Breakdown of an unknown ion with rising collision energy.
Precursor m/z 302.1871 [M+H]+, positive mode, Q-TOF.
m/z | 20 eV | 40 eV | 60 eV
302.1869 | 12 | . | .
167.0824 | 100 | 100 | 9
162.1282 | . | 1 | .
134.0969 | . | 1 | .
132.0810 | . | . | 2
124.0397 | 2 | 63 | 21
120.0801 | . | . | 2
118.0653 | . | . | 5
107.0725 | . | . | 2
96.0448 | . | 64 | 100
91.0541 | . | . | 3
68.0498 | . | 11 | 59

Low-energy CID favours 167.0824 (C8H11N2O2+), whereas high-energy CID favours 96.0448 (C5H6NO+).
Fragments	167.0824 C8H11N2O2+; 124.0397 C6H6NO2+; 96.0448 C5H6NO+; 68.0498 C4H6N+
Formula	C17H23N3O2
Smiles	c1ccc(C)c(N(CC)CCNC(=O)c2oc(C)nc2C)c1
